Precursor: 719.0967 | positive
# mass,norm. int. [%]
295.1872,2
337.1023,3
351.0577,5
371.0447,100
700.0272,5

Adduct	[2M+Na]+
Neutral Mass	348.0544
Formula	C17H11F3N2OS
Precursor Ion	C34H22F6N4NaO2S2+
Groups	amide; benzene ring; thiazole; trifluoromethyl
Smiles	O=C(Nc1ccccc1C(F)(F)F)c1csc(-c2ccccc2)n1
Instrument	Bruker timsTOF Pro 2
Collision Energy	stepped 20/40/60 eV
Ccs	240.0
